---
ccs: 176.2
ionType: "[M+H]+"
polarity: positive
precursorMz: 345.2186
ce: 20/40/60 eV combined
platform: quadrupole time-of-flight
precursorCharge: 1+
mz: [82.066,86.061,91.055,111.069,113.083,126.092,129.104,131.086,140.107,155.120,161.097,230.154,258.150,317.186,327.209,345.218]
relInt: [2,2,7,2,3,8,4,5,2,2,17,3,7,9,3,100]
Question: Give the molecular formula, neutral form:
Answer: C20H28N2O3
Question: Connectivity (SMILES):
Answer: O=C(COc1ccc2c(c1)CCCC2)N1CCC(N2CCOCC2)C1
